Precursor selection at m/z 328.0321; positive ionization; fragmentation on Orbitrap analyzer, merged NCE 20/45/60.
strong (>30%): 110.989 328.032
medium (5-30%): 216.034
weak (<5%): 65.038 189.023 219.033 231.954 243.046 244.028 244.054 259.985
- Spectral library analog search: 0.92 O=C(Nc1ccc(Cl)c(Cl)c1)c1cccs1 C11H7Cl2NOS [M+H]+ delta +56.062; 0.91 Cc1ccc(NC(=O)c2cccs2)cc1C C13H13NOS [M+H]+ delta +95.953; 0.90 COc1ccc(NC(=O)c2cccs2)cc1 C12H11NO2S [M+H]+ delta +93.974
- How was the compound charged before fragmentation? [M+H]+
- Uncharged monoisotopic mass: 327.0249
- Formulas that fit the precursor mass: C14H9N5OS2 (-0.1 ppm), C8H8F3N5O4S (-0.3 ppm), C11H7F2N5O3S (+3.2 ppm), C9H4F3N9S (-4.4 ppm); 44 CHNOPSFCl formulas within 5 ppm
- Give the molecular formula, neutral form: C14H9N5OS2
- Fragmentation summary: 216.034 C9H6N5S+, 110.989 C5H3OS+
- Resolved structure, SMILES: n1cn2nc(-c3ccc(NC(=O)c4cccs4)cc3)sc2n1
